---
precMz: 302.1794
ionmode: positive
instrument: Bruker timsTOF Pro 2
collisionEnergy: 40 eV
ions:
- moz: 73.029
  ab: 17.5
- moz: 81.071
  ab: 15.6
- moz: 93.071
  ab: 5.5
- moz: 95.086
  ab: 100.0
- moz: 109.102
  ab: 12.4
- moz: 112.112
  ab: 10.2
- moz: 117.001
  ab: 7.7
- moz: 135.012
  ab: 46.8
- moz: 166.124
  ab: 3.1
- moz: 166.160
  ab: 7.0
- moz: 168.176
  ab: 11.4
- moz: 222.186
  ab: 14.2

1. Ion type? [M+H]+
2. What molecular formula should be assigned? C15H27NO3S
3. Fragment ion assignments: 135.012 C4H7O3S+; 95.086 C7H11+; 81.071 C6H9+
4. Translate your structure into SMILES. CC(C)C1N(C(=O)CCS(C)(=O)=O)CC12CCCCC2
